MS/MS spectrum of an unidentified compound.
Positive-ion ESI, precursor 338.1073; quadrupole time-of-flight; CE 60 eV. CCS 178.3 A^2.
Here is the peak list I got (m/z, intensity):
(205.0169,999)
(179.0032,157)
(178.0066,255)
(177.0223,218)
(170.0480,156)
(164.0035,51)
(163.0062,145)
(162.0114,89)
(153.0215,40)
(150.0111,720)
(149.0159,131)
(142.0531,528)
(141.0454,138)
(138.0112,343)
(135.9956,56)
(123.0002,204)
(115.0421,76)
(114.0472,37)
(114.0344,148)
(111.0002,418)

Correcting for [M+H]+, the parent compound comes out at 338.1073 - 1.0073 = 337.1000 Da.
74 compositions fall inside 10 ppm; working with C16H17ClFN3O2 (+2.0 ppm; RDBE 9).
Observed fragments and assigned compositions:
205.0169 C10H6ClN2O+, loss of C6H12FNO
114.0344 C5H5FNO+, loss of C11H13ClN2O
111.0002 C6H4Cl+, loss of C10H14FN3O2
Substructure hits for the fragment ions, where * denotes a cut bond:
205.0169 *C(=O)c1cnn(-c2ccc(Cl)cc2)c1
111.0002 *c1ccc(Cl)cc1
Match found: C16H17ClFN3O2 / N1(C(=O)c2cnn(-c3ccc(Cl)cc3)c2)CCCC(F)(CO)C1
